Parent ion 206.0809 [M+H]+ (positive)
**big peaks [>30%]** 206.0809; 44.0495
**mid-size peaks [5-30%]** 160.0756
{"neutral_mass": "205.0739", "candidate_formulas": "C9H13F2NS (-0.3 ppm), C11H11NO3 (-1.3 ppm), C6H12ClN5O (+2.9 ppm), C5H12N5O2P (+3.7 ppm)", "formula": "C11H11NO3", "smiles": "O=C(O)C1CN(C)C(=O)c2ccccc21", "instrument": "Orbitrap ID-X", "collision_energy": "NCE 20%"}
